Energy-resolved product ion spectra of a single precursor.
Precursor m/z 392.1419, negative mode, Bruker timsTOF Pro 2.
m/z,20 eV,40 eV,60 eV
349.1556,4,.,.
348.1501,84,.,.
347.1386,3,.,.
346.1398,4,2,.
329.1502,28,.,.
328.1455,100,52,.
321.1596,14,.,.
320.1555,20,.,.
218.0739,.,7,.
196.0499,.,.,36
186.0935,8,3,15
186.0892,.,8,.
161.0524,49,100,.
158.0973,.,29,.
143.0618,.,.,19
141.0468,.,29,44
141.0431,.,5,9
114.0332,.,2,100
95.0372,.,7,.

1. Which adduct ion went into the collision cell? [M-H]-
2. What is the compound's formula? C22H20FN3O3
3. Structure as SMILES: O=C(c1ccc(-n2cccn2)c(F)c1)N1CCC(C(=O)O)(c2ccccc2)CC1
